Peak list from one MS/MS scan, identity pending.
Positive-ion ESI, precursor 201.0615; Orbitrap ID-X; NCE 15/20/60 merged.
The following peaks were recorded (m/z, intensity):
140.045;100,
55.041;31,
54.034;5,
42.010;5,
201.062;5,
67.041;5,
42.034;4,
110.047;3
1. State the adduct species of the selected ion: [M+H]+
2. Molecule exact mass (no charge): 200.0546
3. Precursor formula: C6H9N4O4+
4. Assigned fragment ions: 140.045 C5H6N3O2+; 110.047 C5H6N2O+; 42.010 C2H2O+
5. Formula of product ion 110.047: C5H6N2O+
6. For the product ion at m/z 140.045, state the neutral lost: CH3NO2
7. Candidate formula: C6H8N4O4
8. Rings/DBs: 5
9. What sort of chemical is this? Organoheterocyclic compounds > Azoles > Imidazoles
10. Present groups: nitro; carbamate; imidazole
11. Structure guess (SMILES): Cn1c([N+](=O)[O-])cnc1COC(N)=O
12. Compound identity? ronidazole
